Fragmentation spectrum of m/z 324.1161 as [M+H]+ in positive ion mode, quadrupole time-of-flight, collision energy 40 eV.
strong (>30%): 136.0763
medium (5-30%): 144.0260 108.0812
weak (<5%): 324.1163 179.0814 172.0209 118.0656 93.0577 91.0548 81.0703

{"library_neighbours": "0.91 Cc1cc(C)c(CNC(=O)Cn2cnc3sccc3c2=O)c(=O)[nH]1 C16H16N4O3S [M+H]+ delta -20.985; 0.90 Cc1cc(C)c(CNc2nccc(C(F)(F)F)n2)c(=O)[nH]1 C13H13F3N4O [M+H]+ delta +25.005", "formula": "C15H15F2N3O3", "smiles": "O=c1c(C)c[nH]c(CNC(=O)c2ccc(OC(F)F)cn2)c1C", "name": "5-(difluoromethoxy)-N-[(3,5-dimethyl-4-oxo-1,4-dihydropyridin-2-yl)methyl]pyridine-2-carboxamide"}
